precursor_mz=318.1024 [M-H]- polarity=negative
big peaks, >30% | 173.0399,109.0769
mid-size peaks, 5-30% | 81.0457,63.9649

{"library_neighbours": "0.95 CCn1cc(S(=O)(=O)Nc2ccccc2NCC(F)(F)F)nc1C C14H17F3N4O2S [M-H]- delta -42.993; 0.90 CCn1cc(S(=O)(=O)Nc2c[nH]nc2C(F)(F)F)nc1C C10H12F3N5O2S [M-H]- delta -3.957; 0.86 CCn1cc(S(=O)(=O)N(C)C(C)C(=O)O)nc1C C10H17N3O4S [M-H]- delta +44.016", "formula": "C14H17N5O2S", "rdbe": "9", "smiles": "CCn1cc(S(=O)(=O)Nc2ccc3[nH]c(C)nc3c2)nc1C", "instrument": "Bruker timsTOF Pro 2", "collision_energy": "40 eV", "ccs": "165.2"}
